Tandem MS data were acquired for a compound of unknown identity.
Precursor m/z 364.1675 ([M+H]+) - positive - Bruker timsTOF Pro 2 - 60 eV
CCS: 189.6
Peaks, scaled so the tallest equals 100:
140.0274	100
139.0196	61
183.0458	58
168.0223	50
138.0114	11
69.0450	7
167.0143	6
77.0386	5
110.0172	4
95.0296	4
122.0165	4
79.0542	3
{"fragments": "183.0458 C9H8FO3+, 167.0143 C8H4FO3+, 139.0196 C7H4FO2+, 77.0386 C6H5+, 69.0450 C3H5N2+", "diagnostic_ions": "77.0386 = phenyl", "formula": "C18H22FN3O4", "rdbe": "9", "groups": "amide, alcohol, methoxy, benzene ring, imidazole, aryl fluoride", "smiles": "C1(NC(=O)c2c(F)ccc(OC)c2OC)CC(Cn2ccnc2)CC1O", "name": "rac-6-fluoro-N-[(1R,2R)-2-hydroxy-4-[(1H-imidazol-1-yl)methyl]cyclopentyl]-2,3-dimethoxybenzamide"}
